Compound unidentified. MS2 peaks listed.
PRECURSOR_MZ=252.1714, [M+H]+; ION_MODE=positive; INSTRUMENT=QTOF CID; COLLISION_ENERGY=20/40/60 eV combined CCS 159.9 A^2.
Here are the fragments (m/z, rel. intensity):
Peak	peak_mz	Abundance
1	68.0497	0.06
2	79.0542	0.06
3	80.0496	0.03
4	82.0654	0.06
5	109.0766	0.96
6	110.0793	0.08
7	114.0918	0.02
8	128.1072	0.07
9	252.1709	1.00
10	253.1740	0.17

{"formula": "C13H21N3O2", "smiles": "Cc1cc(C)n(CC(=O)N2CC(C)OCC2C)n1", "name": "2-(3,5-dimethyl-1H-pyrazol-1-yl)-1-(2,5-dimethylmorpholin-4-yl)ethan-1-one"}
